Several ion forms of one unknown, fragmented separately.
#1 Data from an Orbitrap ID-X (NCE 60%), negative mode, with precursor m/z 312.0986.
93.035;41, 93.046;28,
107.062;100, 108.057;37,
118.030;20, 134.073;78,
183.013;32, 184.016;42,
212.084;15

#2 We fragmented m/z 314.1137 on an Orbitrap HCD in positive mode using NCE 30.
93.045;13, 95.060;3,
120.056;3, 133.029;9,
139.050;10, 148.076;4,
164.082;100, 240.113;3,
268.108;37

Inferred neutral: 313.1059 from 312.0986 as [M-H]-; 313.1064 from 314.1137 as [M+H]+
Q: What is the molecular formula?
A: C16H15N3O4
Q: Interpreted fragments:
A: from the [M-H]- precursor, 134.073 C7H8N3-, 118.030 C7H4NO-, 108.057 C5H6N3-, 93.046 C5H5N2-, 93.035 C6H5O-
Q: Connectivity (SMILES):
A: Cc1cc(C(=O)N2CCOc3ccccc3C2C(=O)O)ncn1
